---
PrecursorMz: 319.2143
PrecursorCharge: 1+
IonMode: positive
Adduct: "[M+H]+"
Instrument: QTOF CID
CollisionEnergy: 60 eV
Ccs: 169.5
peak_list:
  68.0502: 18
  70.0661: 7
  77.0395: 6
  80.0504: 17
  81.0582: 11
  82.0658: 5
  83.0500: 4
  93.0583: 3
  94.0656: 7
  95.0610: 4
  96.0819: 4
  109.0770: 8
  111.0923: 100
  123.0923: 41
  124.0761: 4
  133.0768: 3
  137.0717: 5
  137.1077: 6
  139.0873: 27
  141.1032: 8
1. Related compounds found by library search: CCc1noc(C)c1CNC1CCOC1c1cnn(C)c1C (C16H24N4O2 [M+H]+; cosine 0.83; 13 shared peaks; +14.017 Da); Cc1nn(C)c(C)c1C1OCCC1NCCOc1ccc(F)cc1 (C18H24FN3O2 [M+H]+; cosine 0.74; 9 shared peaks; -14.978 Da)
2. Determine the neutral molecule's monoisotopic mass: 318.2056
3. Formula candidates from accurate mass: C17H26N4O2 (+4.5 ppm), C14H30N4O2S (-6.0 ppm), C14H27F5N2 (-7.6 ppm); 14 CHNOPSFCl formulas within 10 ppm
4. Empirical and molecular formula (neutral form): C17H26N4O2
5. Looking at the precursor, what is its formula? C17H27N4O2+
6. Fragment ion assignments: 141.1032 C7H13N2O+; 139.0873 C7H11N2O+; 123.0923 C7H11N2+; 111.0923 C6H11N2+; 109.0770 C6H9N2+; 81.0582 C5H7N+; 80.0504 C5H6N+; 68.0502 C4H6N+
7. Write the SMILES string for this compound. CCc1onc(C)c1CNC1CCOC1c1c(C)nn(C)c1C
